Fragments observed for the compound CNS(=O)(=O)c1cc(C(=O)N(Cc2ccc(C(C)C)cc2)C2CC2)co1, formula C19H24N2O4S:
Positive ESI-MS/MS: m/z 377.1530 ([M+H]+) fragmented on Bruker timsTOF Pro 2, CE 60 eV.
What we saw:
DOMINANT [30-100%]: [105.0707 [C8H9+]; 133.1021 [C10H13+]]
INTERMEDIATE [5-30%]: [118.0785 [C9H10+]; 91.0553 [C7H7+]; 117.0710 [C9H9+]; 131.0865 [C10H11+]; 115.0550 [C9H7+]; 103.0552 [C8H7+]; 79.0554 [C6H7+]; 77.0397 [C6H5+]]
MINOR [0-5%]: [93.0712 [C7H9+]]
